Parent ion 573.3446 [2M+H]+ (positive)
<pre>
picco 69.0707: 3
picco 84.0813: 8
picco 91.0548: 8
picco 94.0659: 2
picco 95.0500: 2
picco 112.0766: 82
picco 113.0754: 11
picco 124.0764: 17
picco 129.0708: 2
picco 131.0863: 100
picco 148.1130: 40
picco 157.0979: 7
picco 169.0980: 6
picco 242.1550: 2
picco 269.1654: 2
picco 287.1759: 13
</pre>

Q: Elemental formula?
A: C17H22N2O2
Q: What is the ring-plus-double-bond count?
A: 8
Q: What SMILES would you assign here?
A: C1(C(=O)N2CCC2Cc2ccccc2)CCCCC(=O)N1
Q: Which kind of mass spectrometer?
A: Bruker timsTOF Pro 2
Q: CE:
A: 60 eV
Q: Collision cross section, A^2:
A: 239.8
